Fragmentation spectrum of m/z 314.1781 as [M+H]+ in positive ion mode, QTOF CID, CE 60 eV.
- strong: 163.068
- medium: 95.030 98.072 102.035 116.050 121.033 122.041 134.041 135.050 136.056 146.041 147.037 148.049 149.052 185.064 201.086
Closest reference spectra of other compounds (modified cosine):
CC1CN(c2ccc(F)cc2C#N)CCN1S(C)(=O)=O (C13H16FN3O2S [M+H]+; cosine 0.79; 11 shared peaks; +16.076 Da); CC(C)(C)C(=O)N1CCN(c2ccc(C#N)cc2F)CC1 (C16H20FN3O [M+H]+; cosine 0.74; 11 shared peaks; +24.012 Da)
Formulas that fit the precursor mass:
C16H27NO3S (-1.1 ppm), C17H20FN5 (+1.8 ppm), C9H27N7OS2 (-3.3 ppm); 25 CHNOPSFCl formulas within 10 ppm
Formula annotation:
C17H20FN5
Annotate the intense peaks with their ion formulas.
185.064 C12H8FN+, 163.068 C9H8FN2+, 149.052 C8H6FN2+, 147.037 C8H4FN2+, 146.041 C9H5FN+, 135.050 C8H6FN+, 122.041 C7H5FN+, 121.033 C7H4FN+
What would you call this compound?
2-{3-[(3,5-dimethyl-1H-1,2,4-triazol-1-yl)methyl]piperidin-1-yl}-6-fluorobenzonitrile
Candidate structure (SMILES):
C1(Cn2nc(C)nc2C)CCCN(c2cccc(F)c2C#N)C1
